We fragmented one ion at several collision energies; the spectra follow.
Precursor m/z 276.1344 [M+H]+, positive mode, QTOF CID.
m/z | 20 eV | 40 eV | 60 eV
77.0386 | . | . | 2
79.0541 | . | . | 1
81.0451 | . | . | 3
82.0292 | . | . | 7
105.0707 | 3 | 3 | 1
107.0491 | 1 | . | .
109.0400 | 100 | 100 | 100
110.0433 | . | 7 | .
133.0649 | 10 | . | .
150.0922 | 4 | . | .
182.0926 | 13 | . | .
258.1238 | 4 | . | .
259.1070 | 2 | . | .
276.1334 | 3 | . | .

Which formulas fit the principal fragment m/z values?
182.0926 C8H12N3O2+, 109.0400 C5H5N2O+
Empirical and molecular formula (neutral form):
C14H17N3O3
Candidate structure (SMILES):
Cn1cc(C(=O)NCC(O)COc2ccccc2)cn1
